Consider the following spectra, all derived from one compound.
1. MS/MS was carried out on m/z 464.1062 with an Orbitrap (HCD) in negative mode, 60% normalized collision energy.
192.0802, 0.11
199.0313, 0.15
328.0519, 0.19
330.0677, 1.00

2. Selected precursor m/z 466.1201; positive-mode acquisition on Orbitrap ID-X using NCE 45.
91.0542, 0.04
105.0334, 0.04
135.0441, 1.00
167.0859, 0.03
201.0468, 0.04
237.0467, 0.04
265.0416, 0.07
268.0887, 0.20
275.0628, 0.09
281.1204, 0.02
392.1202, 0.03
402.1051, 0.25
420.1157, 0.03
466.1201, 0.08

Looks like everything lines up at 465.1135 from 464.1062 as [M-H]-, 465.1128 from 466.1201 as [M+H]+ neutral.
Question: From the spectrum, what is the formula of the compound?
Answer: C29H20ClNO3
Question: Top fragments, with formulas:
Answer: from the [M-H]- precursor, 330.0677 C21H13ClNO-, 328.0519 C21H11ClNO-
Question: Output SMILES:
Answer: O=C(O)c1cccc(CN2C(=O)C(=C(c3ccccc3)c3ccc(Cl)cc3)c3ccccc32)c1
